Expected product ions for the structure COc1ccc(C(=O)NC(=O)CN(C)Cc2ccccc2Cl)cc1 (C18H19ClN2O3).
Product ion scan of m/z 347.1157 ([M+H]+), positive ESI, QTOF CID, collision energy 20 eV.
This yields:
over 30%: 347.1162, 192.0659, 168.0578, 135.0444
5 to 30%: 196.0525, 156.0580, 125.0156
up to 5%: 222.0995
